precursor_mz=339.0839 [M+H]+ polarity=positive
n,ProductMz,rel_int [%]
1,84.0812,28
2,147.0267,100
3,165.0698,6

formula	C15H18N2O3S2
fragments	147.0267 C9H7S+; 84.0812 C5H10N+
groups	amide, sulfonamide, benzene ring, piperidine, thiophene
name	1-[2-(1-benzothiophen-3-yl)acetyl]piperidine-3-sulfonamide
smiles	NS(=O)(=O)C1CCCN(C(=O)Cc2csc3ccccc23)C1
instrument	Bruker timsTOF Pro 2
collision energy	40 eV
ccs	174.5
